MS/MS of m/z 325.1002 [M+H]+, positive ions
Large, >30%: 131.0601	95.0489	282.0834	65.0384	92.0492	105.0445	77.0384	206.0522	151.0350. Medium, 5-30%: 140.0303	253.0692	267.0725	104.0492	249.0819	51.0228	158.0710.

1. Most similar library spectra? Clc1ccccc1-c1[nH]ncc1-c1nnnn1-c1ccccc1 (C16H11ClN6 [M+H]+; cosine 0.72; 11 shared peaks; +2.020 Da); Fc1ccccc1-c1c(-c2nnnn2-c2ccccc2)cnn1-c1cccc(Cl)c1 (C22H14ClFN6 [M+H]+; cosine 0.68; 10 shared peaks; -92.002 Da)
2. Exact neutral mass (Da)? 324.0935
3. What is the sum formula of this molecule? C16H10F2N6
4. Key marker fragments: 77.0384 = phenyl
5. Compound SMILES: Fc1cc(F)cc(-c2[nH]ncc2-c2nnnn2-c2ccccc2)c1
6. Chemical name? 5-[5-(3,5-difluorophenyl)-1H-pyrazol-4-yl]-1-phenyl-1H-tetraazole
7. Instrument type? Orbitrap ID-X
8. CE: 60% (normalized)
